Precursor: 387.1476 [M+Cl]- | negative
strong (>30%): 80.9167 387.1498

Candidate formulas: C21H24N2O3 (-1.4 ppm), C13H26ClFN6O2 (-2.2 ppm), C14H24N8OS (-3.3 ppm), C14H30ClN4O2P (-3.7 ppm), C11H25ClF4N6 (+4.7 ppm); 24 CHNOPSFCl formulas within 5 ppm
So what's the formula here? C21H24N2O3
MS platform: Orbitrap ID-X
Collision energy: NCE 15
